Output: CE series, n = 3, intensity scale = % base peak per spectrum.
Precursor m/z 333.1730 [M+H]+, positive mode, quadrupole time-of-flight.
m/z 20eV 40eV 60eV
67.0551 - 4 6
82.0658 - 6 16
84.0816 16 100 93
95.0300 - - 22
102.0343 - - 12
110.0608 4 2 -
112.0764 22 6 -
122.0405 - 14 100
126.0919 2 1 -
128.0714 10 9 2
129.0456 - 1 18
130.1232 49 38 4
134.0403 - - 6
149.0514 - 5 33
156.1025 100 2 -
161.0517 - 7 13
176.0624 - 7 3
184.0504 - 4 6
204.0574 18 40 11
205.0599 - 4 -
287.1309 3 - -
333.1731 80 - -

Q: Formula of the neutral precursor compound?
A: C17H21FN4O2
Q: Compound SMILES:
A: CCOCC1CCN(C(=O)Nc2cnn(-c3ccccc3F)c2)C1
